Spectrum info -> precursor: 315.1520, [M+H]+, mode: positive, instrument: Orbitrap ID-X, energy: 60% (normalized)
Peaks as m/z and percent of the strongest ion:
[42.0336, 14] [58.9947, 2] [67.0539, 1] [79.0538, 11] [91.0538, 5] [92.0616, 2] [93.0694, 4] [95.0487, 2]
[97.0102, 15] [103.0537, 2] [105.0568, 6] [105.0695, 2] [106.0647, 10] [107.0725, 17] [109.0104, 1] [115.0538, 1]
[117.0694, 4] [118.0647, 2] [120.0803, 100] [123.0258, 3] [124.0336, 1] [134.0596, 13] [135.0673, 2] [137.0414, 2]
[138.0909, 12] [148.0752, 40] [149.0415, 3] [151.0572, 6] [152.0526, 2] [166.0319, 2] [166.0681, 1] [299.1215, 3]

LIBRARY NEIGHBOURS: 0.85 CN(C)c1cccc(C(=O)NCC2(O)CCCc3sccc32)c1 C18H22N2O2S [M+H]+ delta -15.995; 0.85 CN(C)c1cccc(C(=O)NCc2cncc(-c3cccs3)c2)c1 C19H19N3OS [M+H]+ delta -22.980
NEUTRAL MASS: 314.1453
CANDIDATE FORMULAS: C8H20F2N8OS (-0.5 ppm), C18H22N2OS (-1.8 ppm), C10H24ClFN6S (-2.7 ppm), C9H22N4O8 (+3.1 ppm), C14H25ClF2O3 (-4.2 ppm); 19 CHNOPSFCl formulas within 5 ppm
FORMULA: C18H22N2OS
SMILES: CN(C)c1cccc(C(=O)N2CCC(c3ccsc3)CC2)c1
